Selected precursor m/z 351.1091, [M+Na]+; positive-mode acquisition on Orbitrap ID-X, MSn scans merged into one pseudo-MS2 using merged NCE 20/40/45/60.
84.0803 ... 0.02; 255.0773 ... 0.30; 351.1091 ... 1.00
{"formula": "C13H20N4O4S", "fragments": "255.0773 C9H16N2NaO3S+", "groups": "amide, sulfonamide, piperidine", "smiles": "CN(CC(=O)N1CCCC(Oc2cccnn2)C1)S(C)(=O)=O"}
